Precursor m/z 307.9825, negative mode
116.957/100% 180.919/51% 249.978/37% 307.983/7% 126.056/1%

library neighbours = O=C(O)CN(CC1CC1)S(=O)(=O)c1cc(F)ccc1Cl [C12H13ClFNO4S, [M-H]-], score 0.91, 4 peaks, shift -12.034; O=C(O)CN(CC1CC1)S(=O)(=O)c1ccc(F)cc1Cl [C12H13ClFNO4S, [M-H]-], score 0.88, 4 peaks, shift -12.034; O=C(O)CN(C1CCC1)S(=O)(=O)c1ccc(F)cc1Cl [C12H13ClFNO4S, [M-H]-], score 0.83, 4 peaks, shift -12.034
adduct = [M-H]-
formula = C10H12ClNO4S2
precursor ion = C10H11ClNO4S2-
fragments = 249.978 C8H9ClNO2S2-, 180.919 C4H2ClO2S2-, 116.957 C4H2ClS-
smiles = c1(Cl)ccsc1S(=O)(=O)N(CC(=O)O)C1CCC1
instrument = Bruker timsTOF Pro 2
collision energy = 20 eV
ccs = 160.1
